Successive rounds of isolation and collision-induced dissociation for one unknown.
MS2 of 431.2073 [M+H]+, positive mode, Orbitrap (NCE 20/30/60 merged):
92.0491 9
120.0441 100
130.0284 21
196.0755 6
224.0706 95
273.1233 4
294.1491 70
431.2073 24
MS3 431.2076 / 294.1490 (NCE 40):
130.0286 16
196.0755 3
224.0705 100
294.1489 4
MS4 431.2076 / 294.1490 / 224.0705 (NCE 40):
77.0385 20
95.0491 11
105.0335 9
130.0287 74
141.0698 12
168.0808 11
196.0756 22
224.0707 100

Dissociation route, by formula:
C25H27N4O3+, minus C6H7N3O gives C19H20NO2+, minus C5H10 gives C14H10NO2+
FORMULA	C25H26N4O3
SMILES	CCCCCOc1ccc(C2Nc3ccccc3C(=O)N2NC(=O)c2ccncc2)cc1
